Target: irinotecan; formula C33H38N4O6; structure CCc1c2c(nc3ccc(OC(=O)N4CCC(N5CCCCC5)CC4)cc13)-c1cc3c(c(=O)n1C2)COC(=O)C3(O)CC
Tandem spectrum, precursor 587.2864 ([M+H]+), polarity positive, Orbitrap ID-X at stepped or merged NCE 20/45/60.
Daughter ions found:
67.0539: 28 | 84.0804: 44 | 86.0960: 18 | 110.0598: 40 | 124.1118: 100 | 167.1178: 82 | 331.1446: 18 | 587.2863: 52
